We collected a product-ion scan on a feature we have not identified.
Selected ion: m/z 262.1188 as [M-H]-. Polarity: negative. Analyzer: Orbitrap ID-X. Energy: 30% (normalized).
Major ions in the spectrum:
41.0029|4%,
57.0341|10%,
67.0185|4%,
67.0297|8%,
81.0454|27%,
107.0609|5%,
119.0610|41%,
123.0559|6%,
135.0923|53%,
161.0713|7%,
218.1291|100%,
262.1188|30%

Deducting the [M-H]- adduct from the precursor gives 262.1188 + 1.0073 = 263.1261 Da.
Q: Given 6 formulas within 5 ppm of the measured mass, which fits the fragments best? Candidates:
C8H18ClN7O -0.2 ppm, 44%
C7H18N7O2P +0.4 ppm, 62%
C11H19F2N3S -2.7 ppm, 50%
C13H17N3O3 -3.5 ppm, 100%
In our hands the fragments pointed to C13H17N3O3: -3.5 ppm, RDBE 7.
Formulas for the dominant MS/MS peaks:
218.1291 C12H16N3O-, loss of carbon dioxide (CO2)
161.0713 C9H9N2O-, loss of C4H7NO2
135.0923 C8H11N2-, loss of C5H5NO3
123.0559 C6H7N2O-, loss of C7H9NO2
119.0610 C7H7N2-, loss of C6H9NO3
107.0609 C6H7N2-, loss of C7H9NO3
81.0454 C4H5N2-, loss of C9H11NO3
67.0297 C3H3N2-, loss of C10H13NO3
57.0341 C3H5O-, loss of C10H11N3O2
Structure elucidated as Cn1cncc1C1C(C(=O)O)CCC(=O)N1C1CC1; its formula is C13H17N3O3.
